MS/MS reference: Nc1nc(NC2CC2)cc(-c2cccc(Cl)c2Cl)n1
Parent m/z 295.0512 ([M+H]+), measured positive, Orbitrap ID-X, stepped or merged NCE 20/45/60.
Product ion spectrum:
> mz 295.050 intens 1.00 C13H13Cl2N4+
> mz 195.972 intens 0.13
> mz 268.041 intens 0.11
> mz 219.044 intens 0.10 C10H8ClN4+
> mz 212.998 intens 0.07
> mz 213.983 intens 0.06
